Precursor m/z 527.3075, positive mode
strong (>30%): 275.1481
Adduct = [2M+Na]+
Formula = C12H20N4O2
Fragments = 275.1481 C12H20N4NaO2+
Instrument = Bruker timsTOF Pro 2
Collision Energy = 20/40/60 eV combined
Ccs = 224.8
